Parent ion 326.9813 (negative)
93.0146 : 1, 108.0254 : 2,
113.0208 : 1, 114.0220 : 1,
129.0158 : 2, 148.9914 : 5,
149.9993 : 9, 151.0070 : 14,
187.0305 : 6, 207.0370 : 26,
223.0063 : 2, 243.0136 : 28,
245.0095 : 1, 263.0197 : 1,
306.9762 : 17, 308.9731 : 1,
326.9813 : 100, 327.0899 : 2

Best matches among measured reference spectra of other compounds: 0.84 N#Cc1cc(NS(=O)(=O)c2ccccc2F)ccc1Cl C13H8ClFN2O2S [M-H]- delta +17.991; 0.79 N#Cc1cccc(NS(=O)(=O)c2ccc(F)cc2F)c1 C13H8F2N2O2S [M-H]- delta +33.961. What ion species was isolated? [M-H]-. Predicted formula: C13H7ClF2N2O2S. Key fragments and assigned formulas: 306.9762 C13H5ClFN2O2S-; 151.0070 C7H4ClN2-; 148.9914 C7H2ClN2-. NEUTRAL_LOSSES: FH (hydrogen fluoride) to 306.9762. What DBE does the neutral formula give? 10. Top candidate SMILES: N#Cc1cc(NS(=O)(=O)c2ccc(F)cc2F)ccc1Cl. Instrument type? Bruker timsTOF Pro 2. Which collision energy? 20/40/60 eV combined. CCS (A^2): 164.1.
